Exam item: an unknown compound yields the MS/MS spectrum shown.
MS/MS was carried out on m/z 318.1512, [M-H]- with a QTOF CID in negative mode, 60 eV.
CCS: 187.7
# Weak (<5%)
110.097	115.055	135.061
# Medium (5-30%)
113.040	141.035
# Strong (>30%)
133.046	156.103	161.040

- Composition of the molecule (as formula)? C18H22FNO3
- Translate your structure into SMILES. O=C(O)CCC1CCCN(C(=O)CC=Cc2ccc(F)cc2)C1
